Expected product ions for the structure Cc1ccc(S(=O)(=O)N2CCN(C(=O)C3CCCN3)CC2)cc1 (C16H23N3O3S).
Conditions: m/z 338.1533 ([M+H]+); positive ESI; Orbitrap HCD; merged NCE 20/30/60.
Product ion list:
70.065 100
85.076 6
86.084 3
241.101 22
338.154 41
